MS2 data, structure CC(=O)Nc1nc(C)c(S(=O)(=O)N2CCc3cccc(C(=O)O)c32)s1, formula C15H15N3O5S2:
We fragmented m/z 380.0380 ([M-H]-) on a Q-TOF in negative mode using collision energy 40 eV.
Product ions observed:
83.026 999
162.056 746 C9H8NO2-
118.067 338 C8H8N-
170.015 108
155.027 43 C6H7N2OS-
116.050 25 C8H6N-
CCS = 178.5
